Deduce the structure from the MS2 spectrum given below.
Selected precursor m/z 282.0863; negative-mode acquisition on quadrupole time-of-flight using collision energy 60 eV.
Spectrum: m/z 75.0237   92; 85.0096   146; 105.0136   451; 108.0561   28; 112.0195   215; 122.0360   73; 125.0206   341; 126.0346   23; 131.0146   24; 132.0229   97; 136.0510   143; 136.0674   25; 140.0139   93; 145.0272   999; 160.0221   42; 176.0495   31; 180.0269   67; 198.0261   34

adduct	[M-H]-
formula	C13H12F3N3O
groups	amide, benzene ring, pyrazole, trifluoromethyl
smiles	Cc1n[nH]c(C)c1NC(=O)c1cccc(C(F)(F)F)c1
